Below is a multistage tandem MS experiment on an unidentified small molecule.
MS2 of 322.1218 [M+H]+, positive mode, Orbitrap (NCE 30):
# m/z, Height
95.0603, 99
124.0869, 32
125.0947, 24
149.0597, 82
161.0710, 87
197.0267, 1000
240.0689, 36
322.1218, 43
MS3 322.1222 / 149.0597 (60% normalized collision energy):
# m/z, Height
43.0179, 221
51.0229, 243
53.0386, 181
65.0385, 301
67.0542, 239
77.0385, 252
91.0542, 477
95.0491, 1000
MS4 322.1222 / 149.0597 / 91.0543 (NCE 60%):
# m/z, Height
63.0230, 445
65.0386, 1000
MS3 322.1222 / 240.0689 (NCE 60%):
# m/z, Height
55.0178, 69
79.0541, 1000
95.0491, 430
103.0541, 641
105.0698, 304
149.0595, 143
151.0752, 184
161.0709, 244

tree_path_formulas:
C15H20N3O3S+, minus C4H6N2 gives C11H14NO3S+
- Which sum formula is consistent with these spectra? C15H19N3O3S
- Which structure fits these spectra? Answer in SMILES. CC1Cc2cc(S(=O)(=O)N(C)Cc3cnn(C)c3)ccc2O1
